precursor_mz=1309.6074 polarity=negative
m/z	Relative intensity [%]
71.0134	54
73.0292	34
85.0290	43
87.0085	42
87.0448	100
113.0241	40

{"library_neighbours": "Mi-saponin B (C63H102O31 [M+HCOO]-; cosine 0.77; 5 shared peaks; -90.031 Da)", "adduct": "[M+HCOO]-", "neutral_mass": "1264.6088", "formula": "C60H96O28", "diagnostic_ions": "113.0241 = hexuronic-acid or hexose ring fragment", "rdbe": "13", "smiles": "CC(=O)OC1C(OC(=O)C(C)C)C2(CO)C(CC1(C)C)C1=CCC3C4(C)CCC(OC5OC(C)C(OC6OC(C(=O)O)C(O)C(OC7OC(CO)C(O)C(O)C7OC7OC(CO)C(O)C(O)C7O)C6O)C(O)C5O)C(C)(C)C4CCC3(C)C1(C)C(O)C2O", "instrument": "Orbitrap ID-X", "collision_energy": "NCE 60%"}
